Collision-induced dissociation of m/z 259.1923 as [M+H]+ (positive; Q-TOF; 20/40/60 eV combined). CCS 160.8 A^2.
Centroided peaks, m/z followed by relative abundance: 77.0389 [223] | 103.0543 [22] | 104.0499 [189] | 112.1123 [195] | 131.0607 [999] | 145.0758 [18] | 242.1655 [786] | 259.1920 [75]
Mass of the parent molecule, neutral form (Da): 258.1844
Annotated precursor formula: C15H23N4+
Annotate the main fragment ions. 242.1655 C15H20N3+, 131.0607 C8H7N2+, 112.1123 C7H14N+, 77.0389 C6H5+
Annotation, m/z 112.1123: C7H14N+
Which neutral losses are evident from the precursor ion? H3N (ammonia) to 242.1655
Substructure-indicative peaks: 77.0389 = phenyl
Formula: C15H22N4
Hydrogen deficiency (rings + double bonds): 7
Functional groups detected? primary amine, tertiary amine, benzene ring, pyrazole
Candidate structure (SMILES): NC1CCCCCN(Cc2n[nH]c3ccccc23)C1
